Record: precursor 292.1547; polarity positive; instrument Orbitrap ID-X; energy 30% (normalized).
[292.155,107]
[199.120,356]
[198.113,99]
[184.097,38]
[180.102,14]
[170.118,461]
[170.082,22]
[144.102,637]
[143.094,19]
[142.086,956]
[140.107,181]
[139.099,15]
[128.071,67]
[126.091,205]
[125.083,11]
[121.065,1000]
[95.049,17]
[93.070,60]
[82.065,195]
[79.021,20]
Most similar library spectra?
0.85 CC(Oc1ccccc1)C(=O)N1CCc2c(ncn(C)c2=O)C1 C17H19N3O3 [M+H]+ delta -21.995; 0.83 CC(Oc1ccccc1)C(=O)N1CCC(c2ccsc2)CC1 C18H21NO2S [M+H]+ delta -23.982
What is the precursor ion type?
[M+H]+
Formula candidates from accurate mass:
C16H21NO4 (+1.3 ppm), C14H23F2NOS (+2.0 ppm), C10H22N5O3P (+4.8 ppm); 8 CHNOPSFCl formulas within 5 ppm
Chemical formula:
C16H21NO4
Substructures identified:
carboxylic acid, amide, benzene ring, piperidine
Give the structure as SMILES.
CC(Oc1ccccc1)C(=O)N1CCC(CC(=O)O)CC1
